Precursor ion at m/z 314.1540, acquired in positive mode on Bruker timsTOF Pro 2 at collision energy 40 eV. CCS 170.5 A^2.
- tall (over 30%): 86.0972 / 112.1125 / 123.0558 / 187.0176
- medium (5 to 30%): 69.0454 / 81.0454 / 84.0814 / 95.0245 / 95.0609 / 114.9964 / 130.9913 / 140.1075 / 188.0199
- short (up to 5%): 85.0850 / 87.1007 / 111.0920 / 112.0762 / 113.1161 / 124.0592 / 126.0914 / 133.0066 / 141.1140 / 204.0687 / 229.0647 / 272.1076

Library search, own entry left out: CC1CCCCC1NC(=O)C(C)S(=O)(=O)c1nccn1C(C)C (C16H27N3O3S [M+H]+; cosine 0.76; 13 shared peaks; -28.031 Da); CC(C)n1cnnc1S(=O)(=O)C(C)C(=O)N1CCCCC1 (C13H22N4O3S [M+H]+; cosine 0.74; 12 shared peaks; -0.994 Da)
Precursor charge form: [M+H]+
Candidate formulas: C22H19NO (+0.2 ppm), C14H23N3O3S (+2.3 ppm), C12H25FNO5P (+4.1 ppm), C16H21F2NO3 (-7.1 ppm); 33 CHNOPSFCl formulas within 10 ppm
Molecular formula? C14H23N3O3S
Lost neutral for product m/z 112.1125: C7H10N2O3S
Identify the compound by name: 1-(piperidin-1-yl)-2-{[1-(propan-2-yl)-1H-imidazol-2-yl]sulfonyl}propan-1-one
Canonical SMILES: CC(C)n1ccnc1S(=O)(=O)C(C)C(=O)N1CCCCC1
